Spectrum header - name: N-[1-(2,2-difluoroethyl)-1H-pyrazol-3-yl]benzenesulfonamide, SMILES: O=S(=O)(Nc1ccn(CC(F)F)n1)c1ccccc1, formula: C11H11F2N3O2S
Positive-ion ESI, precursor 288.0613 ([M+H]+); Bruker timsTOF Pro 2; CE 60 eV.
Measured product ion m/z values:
69.0449;50 C3H5N2+
77.0393;144
79.0294;62 C4H3N2+
94.0406;26
96.0561;1000 C4H6N3+
103.0422;86
104.0496;81
131.0608;157
143.0609;39
146.0533;47 C5H6F2N3+
156.0568;76
157.0643;124
170.0716;104
